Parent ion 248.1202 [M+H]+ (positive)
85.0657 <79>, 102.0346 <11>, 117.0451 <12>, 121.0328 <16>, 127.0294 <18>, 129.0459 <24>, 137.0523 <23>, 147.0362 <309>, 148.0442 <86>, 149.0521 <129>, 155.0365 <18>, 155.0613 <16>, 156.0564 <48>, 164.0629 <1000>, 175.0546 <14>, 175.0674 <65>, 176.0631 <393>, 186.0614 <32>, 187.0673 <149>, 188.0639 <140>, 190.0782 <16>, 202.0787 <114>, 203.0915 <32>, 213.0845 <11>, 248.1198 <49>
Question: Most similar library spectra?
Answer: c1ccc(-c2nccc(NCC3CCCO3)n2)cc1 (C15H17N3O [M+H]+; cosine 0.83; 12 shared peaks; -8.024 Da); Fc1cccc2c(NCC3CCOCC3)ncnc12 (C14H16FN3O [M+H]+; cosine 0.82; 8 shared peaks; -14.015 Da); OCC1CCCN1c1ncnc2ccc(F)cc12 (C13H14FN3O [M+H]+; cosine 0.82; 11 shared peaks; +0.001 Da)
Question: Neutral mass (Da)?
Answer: 247.1121
Question: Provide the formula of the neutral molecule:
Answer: C13H14FN3O
Question: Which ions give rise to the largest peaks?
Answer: 176.0631 C9H7FN3+; 164.0629 C8H7FN3+; 147.0362 C8H4FN2+
Question: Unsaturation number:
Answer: 8
Question: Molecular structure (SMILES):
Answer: Fc1cccc2c(NCC3CCCO3)ncnc12
Question: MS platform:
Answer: Bruker timsTOF Pro 2
Question: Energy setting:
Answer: 40 eV
Question: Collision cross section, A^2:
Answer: 153.3
